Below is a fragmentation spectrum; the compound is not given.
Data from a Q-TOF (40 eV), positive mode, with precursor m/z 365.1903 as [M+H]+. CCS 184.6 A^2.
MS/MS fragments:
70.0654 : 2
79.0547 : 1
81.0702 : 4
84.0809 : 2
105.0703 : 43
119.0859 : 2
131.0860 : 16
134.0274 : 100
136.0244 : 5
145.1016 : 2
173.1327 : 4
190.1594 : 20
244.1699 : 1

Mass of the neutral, [M+H]+ basis: 365.1903 - 1.0073 = 364.1830 Da
Elemental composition C19H28N2O3S (+2.6 ppm, RDBE 7), picked from 56 formulas within 10 ppm.
Fragment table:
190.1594 C13H20N+, loss of C6H9NO3S
173.1327 C13H17+, loss of C6H12N2O3S
134.0274 C4H8NO2S+, loss of C15H21NO
131.0860 C10H11+, loss of C9H18N2O3S
105.0703 C8H9+, loss of C11H20N2O3S
81.0702 C6H9+, loss of C13H20N2O3S
Structural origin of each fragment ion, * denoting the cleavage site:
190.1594 *N1CCCCCC1c1cccc(C)c1
173.1327 *CCCCCC(*)c1cccc(C)c1
134.0274 *CN1CCCS1(=O)=O
131.0860 *CCC(*)c1cccc(C)c1
Hit: 2-{3-[2-(3-methylphenyl)azepan-1-yl]-3-oxopropyl}-1lambda6,2-thiazolidine-1,1-dione, C19H28N2O3S, S1(=O)(=O)CCCN1CCC(=O)N1CCCCCC1c1cccc(C)c1
